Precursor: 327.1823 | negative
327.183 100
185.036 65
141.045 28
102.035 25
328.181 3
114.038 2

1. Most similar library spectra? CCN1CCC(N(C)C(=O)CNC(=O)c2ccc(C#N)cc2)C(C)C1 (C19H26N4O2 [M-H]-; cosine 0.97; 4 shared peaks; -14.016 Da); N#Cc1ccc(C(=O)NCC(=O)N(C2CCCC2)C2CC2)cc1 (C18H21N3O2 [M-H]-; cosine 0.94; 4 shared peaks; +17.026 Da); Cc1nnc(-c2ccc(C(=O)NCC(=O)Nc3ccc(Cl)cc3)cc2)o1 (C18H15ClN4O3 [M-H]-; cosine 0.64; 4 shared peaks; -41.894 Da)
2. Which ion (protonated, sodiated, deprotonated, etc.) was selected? [M-H]-
3. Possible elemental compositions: C14H29FO7 (-0.5 ppm), C18H24N4O2 (-1.1 ppm), C11H21FN10O (+3.6 ppm), C15H30F2O3S (+3.7 ppm); 29 CHNOPSFCl formulas within 10 ppm
4. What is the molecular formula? C18H24N4O2
5. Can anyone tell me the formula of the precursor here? C18H23N4O2-
6. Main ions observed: 185.036 C10H5N2O2-, 141.045 C9H5N2-, 102.035 C7H4N-
7. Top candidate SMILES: CCN1CCC(N(C)C(=O)CNC(=O)c2ccc(C#N)cc2)CC1
8. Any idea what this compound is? 2-[(4-cyanophenyl)formamido]-N-(1-ethylpiperidin-4-yl)-N-methylacetamide
9. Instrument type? Bruker timsTOF Pro 2
10. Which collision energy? 20/40/60 eV combined
11. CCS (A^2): 181.6
